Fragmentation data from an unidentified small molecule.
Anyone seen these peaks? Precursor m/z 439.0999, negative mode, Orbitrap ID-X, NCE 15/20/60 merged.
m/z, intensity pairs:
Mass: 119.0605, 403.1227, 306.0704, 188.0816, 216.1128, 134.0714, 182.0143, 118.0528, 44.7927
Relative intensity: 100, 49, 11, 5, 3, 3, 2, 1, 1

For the [M+Cl]- case the neutral comes to 439.0999 - 34.9694 = 404.1305 Da.
83 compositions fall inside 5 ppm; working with C19H21FN4O3S (-3.3 ppm; RDBE 11).
Given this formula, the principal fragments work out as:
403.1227 C19H20FN4O3S-, loss of hydrogen chloride (ClH)
216.1128 C12H14N3O-, loss of C7H7ClFNO2S
188.0816 C10H10N3O-, loss of C9H11ClFNO2S
For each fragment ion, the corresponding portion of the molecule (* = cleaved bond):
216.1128 *c1c(C)[nH]c(-c2nnc(C3CCC3)o2)c1C
Annotated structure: 5-(5-CYCLOBUTYL-1,3,4-OXADIAZOL-2-YL)-N-[(2-FLUOROPHENYL)METHYL]-2,4-DIMETHYL-1H-PYRROLE-3-SULFONAMIDE (C19H21FN4O3S), Cc1[nH]c(-c2nnc(C3CCC3)o2)c(C)c1S(=O)(=O)NCc1ccccc1F
